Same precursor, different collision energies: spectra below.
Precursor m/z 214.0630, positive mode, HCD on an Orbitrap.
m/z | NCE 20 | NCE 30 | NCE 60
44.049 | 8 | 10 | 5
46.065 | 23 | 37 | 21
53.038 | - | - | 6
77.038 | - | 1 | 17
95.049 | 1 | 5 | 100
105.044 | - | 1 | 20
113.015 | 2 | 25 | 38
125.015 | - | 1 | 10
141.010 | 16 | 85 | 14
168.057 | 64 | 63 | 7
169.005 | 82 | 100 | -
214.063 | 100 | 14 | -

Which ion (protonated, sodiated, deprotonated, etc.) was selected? [M+H]+. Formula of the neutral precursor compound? C10H12ClNO2. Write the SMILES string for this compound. CN(C)C(C(=O)O)c1ccccc1Cl.
